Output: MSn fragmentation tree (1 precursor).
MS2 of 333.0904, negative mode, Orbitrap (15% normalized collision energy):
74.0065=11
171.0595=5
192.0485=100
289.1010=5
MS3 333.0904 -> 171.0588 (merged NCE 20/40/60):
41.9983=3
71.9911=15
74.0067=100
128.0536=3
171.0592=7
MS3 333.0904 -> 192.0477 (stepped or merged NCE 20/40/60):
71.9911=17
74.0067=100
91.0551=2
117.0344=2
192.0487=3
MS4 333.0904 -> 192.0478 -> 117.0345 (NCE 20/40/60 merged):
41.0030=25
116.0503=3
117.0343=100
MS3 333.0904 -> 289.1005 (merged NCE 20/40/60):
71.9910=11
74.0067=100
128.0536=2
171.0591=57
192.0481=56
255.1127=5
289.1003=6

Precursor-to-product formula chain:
C16H17N2O4S- -(C9H6O3)-> C7H11N2OS-
C16H17N2O4S- -(C6H7NO3)-> C10H10NOS- -(C2H5NS)-> C8H5O-
C16H17N2O4S- -(CO2)-> C15H17N2O2S-
The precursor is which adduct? [M-H]-
Proposed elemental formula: C16H18N2O4S
Ontology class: Organic acids and derivatives > Carboxylic acids and derivatives > Amino acids, peptides, and analogues
What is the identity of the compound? penicillin g
Which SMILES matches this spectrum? N12C(=O)C(NC(=O)Cc3ccccc3)C1SC(C)(C)C2C(=O)O
